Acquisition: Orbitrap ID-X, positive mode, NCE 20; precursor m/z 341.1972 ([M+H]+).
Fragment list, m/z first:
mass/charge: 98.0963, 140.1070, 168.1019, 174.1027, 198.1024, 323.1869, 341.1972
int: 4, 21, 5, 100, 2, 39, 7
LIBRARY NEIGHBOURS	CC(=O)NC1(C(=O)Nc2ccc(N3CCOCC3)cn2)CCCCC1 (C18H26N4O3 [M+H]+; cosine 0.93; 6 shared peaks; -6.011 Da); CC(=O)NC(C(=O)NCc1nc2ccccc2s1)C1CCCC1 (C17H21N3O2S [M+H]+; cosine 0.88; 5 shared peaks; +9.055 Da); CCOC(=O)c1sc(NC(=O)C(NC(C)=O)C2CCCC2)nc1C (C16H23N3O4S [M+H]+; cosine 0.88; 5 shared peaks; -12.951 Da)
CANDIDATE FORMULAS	C19H24N4O2 (0.0 ppm), C16H33FO2S2 (-2.0 ppm), C14H25ClN8 (+2.5 ppm), C18H28O6 (+3.9 ppm), C16H30F2O3S (+4.6 ppm); 19 CHNOPSFCl formulas within 5 ppm
FORMULA	C19H24N4O2
FRAGMENTS	323.1869 C19H23N4O+, 174.1027 C10H12N3+, 168.1019 C9H14NO2+, 140.1070 C8H14NO+, 98.0963 C6H12N+
NEUTRAL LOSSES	H2O (water) to 323.1869
SMILES	c1cccc(-n2nc(NC(=O)C3(NC(C)=O)CCCCC3)cc2C)c1
